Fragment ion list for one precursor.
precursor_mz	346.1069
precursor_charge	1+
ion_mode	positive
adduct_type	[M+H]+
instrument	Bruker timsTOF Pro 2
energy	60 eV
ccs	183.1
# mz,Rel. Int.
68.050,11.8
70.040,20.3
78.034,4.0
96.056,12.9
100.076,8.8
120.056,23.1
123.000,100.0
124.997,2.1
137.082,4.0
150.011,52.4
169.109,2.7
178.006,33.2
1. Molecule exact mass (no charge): 345.0993
2. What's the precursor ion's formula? C16H17ClN5O2+
3. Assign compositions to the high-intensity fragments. 178.006 C9H5ClNO+; 150.011 C8H5ClN+; 120.056 C6H6N3+; 96.056 C4H6N3+; 70.040 C2H4N3+
4. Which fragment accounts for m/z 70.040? C2H4N3+
5. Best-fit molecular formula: C16H16ClN5O2
6. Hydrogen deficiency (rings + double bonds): 11
7. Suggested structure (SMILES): COC1CC(c2ncn[nH]2)N(C(=O)c2cc3ccc(Cl)cc3[nH]2)C1
8. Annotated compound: 6-chloro-2-[(2S,4R)-4-methoxy-2-(1H-1,2,4-triazol-5-yl)pyrrolidine-1-carbonyl]-1H-indole
